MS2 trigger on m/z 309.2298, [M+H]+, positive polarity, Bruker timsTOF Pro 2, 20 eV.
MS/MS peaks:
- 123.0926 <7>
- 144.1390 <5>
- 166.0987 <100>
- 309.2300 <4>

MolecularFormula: C16H28N4O2. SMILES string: N(C(=O)N1CCCOC(C(C)C)C1)C(C)c1nccn1CC.
